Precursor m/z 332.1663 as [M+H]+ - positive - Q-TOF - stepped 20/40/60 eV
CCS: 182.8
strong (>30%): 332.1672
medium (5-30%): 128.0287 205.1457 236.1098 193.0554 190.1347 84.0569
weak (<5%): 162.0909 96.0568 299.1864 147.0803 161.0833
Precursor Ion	C15H22N7S+
Formula	C15H21N7S
Groups	thioether, pyrimidine
Smiles	CCCCc1c(C)nc2nc(SCc3ncnn3C)nn2c1C
